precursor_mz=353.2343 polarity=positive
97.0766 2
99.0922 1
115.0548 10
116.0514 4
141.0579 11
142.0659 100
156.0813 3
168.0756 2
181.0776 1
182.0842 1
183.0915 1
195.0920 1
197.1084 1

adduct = [M+H]+
candidate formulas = C18H29FN4O2 (-1.2 ppm), C21H28N4O (+2.0 ppm), C21H33FOS (+9.7 ppm); 26 CHNOPSFCl formulas within 10 ppm
formula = C21H28N4O
fragments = 156.0813 C11H10N+, 142.0659 C10H8N+, 141.0579 C10H7N+
smiles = O=C(CN1CCN(Cc2ccc3ncccc3c2)CC1)N1CCCCC1
instrument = Bruker timsTOF Pro 2
collision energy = 60 eV
ccs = 191.4
